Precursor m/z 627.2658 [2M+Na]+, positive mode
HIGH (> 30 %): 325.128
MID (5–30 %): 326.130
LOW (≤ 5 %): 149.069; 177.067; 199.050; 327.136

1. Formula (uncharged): C15H18N4O3
2. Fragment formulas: 325.128 C15H18N4NaO3+
3. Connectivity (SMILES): CCCCc1nc(CNc2ccc3oc(=O)n(C)c3c2)no1
4. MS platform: Bruker timsTOF Pro 2
5. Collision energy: 20/40/60 eV combined
6. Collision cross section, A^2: 259.1
